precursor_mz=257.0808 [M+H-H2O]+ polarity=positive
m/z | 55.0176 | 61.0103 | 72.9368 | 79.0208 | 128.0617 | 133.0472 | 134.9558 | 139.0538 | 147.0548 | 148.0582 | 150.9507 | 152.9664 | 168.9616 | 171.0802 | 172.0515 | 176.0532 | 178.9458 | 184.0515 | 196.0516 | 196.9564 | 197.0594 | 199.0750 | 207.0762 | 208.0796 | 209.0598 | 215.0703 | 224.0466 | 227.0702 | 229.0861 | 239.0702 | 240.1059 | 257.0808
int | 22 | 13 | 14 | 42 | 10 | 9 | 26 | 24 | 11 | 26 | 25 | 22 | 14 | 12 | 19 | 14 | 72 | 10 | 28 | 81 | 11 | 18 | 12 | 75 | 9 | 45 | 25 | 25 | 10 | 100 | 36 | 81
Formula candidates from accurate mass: C15H14O5 (-0.1 ppm), C6H16F2N6S2 (-1.8 ppm), C9H15N4O4P (+3.6 ppm); 19 CHNOPSFCl formulas within 5 ppm
What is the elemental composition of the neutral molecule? C15H14O5
Assigned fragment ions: 239.0702 C15H11O3+; 215.0703 C13H11O3+; 196.0516 C13H8O2+
Biosynthetic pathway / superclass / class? Shikimates and Phenylpropanoids / Styrylpyrones
Structure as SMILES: COC1=CC(=O)OC(C=Cc2ccc3c(c2)OCO3)C1
Proper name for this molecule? Methysticin
Most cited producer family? Piperaceae
Instrument: Orbitrap ID-X
CE: merged NCE 15/20/60
